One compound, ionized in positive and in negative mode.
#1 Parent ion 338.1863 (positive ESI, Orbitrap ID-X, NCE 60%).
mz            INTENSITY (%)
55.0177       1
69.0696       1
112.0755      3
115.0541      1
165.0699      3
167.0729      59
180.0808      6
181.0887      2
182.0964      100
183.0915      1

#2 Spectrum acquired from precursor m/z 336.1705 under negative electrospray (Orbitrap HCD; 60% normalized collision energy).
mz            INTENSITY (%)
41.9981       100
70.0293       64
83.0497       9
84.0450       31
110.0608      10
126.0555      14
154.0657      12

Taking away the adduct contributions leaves 337.1790 from 338.1863 as [M+H]+, 337.1778 from 336.1705 as [M-H]-.
formula: C20H23N3O2
fragments: from the [M-H]- precursor, 154.0657 C11H8N-; 126.0555 C6H8NO2-; 84.0450 C4H6NO-; 70.0293 C3H4NO-; 41.9981 CNO-
smiles: c1cc(C(C)NC(=O)C2(C)CCC(=O)NC2)ccc1-c1cccnc1
name: 3-methyl-6-oxo-N-{1-[4-(pyridin-3-yl)phenyl]ethyl}piperidine-3-carboxamide
